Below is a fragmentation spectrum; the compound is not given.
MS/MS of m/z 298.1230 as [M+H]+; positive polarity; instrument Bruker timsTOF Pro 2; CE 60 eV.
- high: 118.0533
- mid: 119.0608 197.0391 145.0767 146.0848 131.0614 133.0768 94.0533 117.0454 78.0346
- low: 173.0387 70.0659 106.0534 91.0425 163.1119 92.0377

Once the [M+H]+ adduct is accounted for, M = 298.1230 - 1.0073 = 297.1157 Da.
Note: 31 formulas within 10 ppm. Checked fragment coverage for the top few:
C11H13F2N7O +2.6 ppm, 100%
C13H19N3O3S +3.4 ppm, 100%
C14H12FN7 +6.4 ppm, 100%
Fragments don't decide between C13H19N3O3S and C14H12FN7 here. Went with C13H19N3O3S (+3.4 ppm, RDBE 6).
Identify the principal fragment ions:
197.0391 C8H9N2O2S+, loss of C5H11NO
146.0848 C9H10N2+, loss of C4H10NO3S
145.0767 C9H9N2+, loss of C4H11NO3S
133.0768 C8H9N2+, loss of C5H11NO3S
131.0614 C8H7N2+, loss of C5H13NO3S
119.0608 C7H7N2+, loss of C6H13NO3S
118.0533 C7H6N2+, loss of C6H14NO3S
117.0454 C7H5N2+, loss of C6H15NO3S
94.0533 C5H6N2+, loss of C8H14NO3S
Candidate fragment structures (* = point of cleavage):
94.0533 *Nc1ccc(*)cn1
Which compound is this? 1-{3-[(5-methanesulfonylpyridin-2-yl)amino]pyrrolidin-1-yl}propan-1-one, C13H19N3O3S, SMILES CCC(=O)N1CCC(Nc2ccc(S(C)(=O)=O)cn2)C1.
Mirror-image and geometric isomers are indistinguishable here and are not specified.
